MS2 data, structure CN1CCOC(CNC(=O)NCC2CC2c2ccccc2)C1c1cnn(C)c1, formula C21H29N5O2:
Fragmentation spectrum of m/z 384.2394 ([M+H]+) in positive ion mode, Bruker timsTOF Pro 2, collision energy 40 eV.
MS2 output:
# Mass,Height,annotation
95.0605,1.00,C5H7N2+
109.0764,0.92,C6H9N2+
194.1292,0.84,C10H16N3O+
182.1291,0.76,C9H16N3O+
112.0758,0.62,C6H10NO+
125.0711,0.52,C6H9N2O+
137.0712,0.37,C7H9N2O+
123.0919,0.23,C7H11N2+
CCS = 188.4
